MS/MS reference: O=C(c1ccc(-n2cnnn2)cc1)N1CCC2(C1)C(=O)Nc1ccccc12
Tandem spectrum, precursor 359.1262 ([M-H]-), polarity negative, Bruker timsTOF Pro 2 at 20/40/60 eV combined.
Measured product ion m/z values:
116.037 275
117.045 98
130.065 22
132.045 40
142.041 69
144.032 51
144.045 357
156.057 26
158.061 409
160.051 133
172.054 183
186.066 39
187.087 999
304.110 50
331.121 960
359.127 735
CCS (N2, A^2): 190.3
